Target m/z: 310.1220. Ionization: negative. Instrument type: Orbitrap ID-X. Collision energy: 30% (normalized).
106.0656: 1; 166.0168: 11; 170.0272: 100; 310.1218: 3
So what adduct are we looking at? [M-H]-
Monoisotopic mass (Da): 311.1304
Molecular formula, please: C14H21N3O3S
Groups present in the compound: sulfonamide; urea; benzene ring
Which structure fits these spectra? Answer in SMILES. Cc1ccc(S(=O)(=O)NC(=O)NN2CCCCCC2)cc1
Substance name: tolazamide
